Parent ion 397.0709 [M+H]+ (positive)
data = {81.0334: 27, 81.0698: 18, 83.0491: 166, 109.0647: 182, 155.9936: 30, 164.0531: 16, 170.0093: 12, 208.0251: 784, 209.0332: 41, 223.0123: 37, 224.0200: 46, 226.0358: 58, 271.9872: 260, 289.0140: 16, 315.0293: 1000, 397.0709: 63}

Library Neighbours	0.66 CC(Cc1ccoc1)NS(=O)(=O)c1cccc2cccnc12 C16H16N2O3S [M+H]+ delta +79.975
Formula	C17H20N2O3S3
Smiles	Cc1nc(-c2cc(S(=O)(=O)NC(C)Cc3ccco3)c(C)s2)sc1C
Instrument	Orbitrap ID-X
Collision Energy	NCE 30
